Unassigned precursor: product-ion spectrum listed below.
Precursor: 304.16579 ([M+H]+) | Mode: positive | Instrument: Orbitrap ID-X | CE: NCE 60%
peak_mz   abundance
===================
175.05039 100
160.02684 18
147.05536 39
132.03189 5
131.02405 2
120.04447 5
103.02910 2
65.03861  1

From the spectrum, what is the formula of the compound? C16H21N3O3
Contained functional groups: amide, methoxy, pyridine, piperidine, pyrazole
Annotation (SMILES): COc1ccc2c(C(=O)N3CCCC(C)(OC)C3)cnn2c1
